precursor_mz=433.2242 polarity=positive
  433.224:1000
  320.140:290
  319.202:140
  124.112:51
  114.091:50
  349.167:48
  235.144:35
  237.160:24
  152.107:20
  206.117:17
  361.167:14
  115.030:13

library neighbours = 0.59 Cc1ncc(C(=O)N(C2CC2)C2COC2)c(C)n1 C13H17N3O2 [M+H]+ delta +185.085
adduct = [M+H]+
formula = C22H29FN4O4
groups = amide; lactam; pyrrolidine; pyrimidine; aryl fluoride
smiles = O=C(C1CC(=O)N(C2CCOCC2)C1)N1CC2CCCC2(COc2ncc(F)cn2)C1
instrument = Orbitrap ID-X
collision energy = NCE 20%
